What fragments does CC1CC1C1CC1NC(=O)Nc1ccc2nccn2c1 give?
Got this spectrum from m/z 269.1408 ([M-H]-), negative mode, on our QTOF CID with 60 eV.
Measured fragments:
105.033:6 105.047:3 118.042:5 131.049:37 132.056:100
